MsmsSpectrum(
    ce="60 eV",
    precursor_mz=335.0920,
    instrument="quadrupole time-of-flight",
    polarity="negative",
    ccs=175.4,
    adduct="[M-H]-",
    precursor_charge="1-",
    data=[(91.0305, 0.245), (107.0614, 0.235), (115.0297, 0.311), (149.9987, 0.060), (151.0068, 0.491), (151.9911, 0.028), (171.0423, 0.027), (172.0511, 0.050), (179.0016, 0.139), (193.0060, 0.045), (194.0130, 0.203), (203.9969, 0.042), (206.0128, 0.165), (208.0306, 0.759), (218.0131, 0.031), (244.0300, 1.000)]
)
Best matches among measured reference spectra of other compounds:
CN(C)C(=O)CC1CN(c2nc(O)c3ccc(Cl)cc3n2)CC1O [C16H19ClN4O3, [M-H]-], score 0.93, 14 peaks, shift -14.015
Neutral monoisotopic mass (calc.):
336.0989
Formula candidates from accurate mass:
C15H17ClN4O3 (+1.1 ppm), C8H23Cl2N6O2P (-1.3 ppm), C17H17FO6 (-4.9 ppm), C11H23F2O5PS (+6.2 ppm), C11H13ClN10O (+9.1 ppm); 93 CHNOPSFCl formulas within 10 ppm
Molecular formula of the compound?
C15H17ClN4O3
Predicted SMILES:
n1c(N2CC(O)C(CC(=O)NC)C2)nc2cc(Cl)ccc2c1O
